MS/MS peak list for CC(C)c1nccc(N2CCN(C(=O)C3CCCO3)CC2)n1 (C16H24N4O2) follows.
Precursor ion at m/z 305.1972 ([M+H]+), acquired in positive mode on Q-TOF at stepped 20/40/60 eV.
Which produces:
{"mzs": [71.0491, 95.0607, 98.0604, 138.1034, 164.1186, 168.1023, 207.1609, 305.1980], "intensities": [5, 4, 12, 4, 17, 6, 18, 100]}
